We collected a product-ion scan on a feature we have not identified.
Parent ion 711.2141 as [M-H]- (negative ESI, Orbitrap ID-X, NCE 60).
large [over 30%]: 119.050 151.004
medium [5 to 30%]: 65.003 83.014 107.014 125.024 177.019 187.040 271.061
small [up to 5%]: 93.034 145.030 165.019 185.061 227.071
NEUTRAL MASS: 712.2215
FORMULA: C32H40O18
CLASS: Flavonoids / Flavonoid glycosides
GROUPS: ketone; phenol; alcohol; glycoside; benzene ring
NAME: Theaflavanoside II
SMILES: CC1OC(OC2C(Oc3cc(O)c4c(c3)OC(c3ccc(O)cc3)CC4=O)OC(COC3OCC(O)C(O)C3O)C(O)C2O)C(O)C(O)C1O
REPORTED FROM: Camellia sinensis
